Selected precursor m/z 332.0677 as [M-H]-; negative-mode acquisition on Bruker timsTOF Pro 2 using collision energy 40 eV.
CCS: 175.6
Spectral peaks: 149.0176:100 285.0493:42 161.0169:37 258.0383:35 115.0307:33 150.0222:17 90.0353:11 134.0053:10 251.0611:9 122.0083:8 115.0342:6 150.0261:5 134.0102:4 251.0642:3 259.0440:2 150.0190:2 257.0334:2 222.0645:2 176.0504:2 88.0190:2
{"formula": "C16H13F2N3OS", "smiles": "Cc1cc(F)c(C(=O)N2CCc3c(sc(N)c3C#N)C2)cc1F"}
